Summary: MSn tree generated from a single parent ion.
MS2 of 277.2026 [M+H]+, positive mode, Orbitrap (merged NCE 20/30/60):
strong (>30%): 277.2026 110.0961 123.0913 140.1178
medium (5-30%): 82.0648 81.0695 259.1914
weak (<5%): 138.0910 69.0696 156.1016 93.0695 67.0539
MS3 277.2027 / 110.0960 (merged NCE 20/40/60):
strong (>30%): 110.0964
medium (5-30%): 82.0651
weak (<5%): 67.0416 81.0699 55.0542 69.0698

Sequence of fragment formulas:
C15H25N4O+, minus C8H13N3O gives C7H12N+
Q: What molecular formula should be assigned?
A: C15H24N4O
Q: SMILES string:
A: Cc1cc(CCNC(=O)C23CCCC2NCC3)nn1C
